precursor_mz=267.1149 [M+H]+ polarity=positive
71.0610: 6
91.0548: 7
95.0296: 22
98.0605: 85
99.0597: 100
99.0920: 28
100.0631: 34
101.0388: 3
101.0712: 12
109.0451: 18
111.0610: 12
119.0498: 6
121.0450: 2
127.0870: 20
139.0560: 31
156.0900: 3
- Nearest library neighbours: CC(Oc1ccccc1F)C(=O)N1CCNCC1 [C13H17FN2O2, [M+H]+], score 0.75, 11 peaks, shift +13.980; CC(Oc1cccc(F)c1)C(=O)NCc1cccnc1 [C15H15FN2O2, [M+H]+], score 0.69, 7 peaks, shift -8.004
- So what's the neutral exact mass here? 266.1067
- Possible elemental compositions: C13H15FN2O3 (+3.6 ppm), C11H17F3N2S (+4.4 ppm), C7H16FN6O2P (+7.5 ppm); 19 CHNOPSFCl formulas within 10 ppm
- Top-ranked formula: C13H15FN2O3
- What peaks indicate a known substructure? 109.0451 = fluorobenzyl
- SMILES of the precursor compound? CC(Oc1cccc(F)c1)C(=O)N1CCNC(=O)C1
- MS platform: Bruker timsTOF Pro 2
- Which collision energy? 40 eV
- Collision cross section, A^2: 162.2
